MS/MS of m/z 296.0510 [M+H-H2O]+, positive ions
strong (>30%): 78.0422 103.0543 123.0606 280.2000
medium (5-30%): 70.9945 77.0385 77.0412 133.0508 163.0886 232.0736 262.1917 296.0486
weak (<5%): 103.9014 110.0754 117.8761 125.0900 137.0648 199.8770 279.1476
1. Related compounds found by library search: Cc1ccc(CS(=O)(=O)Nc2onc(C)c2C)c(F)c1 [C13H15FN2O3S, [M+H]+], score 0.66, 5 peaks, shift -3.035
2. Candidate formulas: C12H12FN3O4S (+3.3 ppm), C14H10F3NO4 (-6.1 ppm), C10H18Cl2N3O2P (+9.3 ppm); 71 CHNOPSFCl formulas within 10 ppm
3. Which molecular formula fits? C12H12FN3O4S
4. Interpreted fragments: 137.0648 C8H8FN+; 123.0606 C8H8F+; 103.0543 C8H7+; 77.0385 C6H5+
5. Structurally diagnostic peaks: 77.0385 = phenyl
6. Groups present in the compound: carboxylic acid; sulfonamide; benzene ring; pyrazole; aryl fluoride
7. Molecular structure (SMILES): O=C(O)c1cn[nH]c1S(=O)(=O)NCCc1ccccc1F
8. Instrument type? Bruker timsTOF Pro 2
9. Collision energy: 20/40/60 eV combined
10. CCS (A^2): 164.6
